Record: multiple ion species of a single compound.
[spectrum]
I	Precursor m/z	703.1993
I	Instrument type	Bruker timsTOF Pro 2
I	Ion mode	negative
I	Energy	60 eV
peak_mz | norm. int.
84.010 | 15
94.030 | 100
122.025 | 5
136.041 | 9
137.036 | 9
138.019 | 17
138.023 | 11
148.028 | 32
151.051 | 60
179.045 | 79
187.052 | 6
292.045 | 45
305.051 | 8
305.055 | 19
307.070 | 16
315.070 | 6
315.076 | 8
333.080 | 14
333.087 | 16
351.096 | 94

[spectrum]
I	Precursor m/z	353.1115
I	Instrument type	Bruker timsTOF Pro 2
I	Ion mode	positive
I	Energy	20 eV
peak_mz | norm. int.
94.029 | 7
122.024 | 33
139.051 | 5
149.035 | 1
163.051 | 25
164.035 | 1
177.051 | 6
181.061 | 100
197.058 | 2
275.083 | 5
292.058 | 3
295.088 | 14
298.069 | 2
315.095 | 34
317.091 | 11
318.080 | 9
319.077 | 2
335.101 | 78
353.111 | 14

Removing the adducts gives 352.1033 from 703.1993 as [2M-H]-; 352.1042 from 353.1115 as [M+H]+.
Which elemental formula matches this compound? C17H15F3N2O3. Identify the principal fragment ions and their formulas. from the [2M-H]- precursor, 351.096 C17H14F3N2O3-; 307.070 C15H10F3N2O2-; 151.051 C7H7N2O2-; 148.028 C7H4N2O2-; 94.030 C5H4NO-. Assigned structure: O=C(c1cccc(=O)[nH]1)N1CC(O)CC1c1cccc(C(F)(F)F)c1.
